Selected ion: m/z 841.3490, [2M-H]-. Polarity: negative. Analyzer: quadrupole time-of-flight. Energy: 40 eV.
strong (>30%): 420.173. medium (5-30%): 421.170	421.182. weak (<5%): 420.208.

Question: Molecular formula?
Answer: C19H27N5O4S
